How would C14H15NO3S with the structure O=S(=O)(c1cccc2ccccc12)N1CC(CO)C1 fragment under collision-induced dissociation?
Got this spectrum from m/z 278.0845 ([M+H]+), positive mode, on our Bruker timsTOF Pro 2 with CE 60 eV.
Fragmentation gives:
- 77.039[14] = C6H5+
- 101.039[6]
- 115.055[4]
- 126.047[12] = C10H6+
- 127.055[100] = C10H7+
- 155.061[2]
CCS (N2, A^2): 156.9
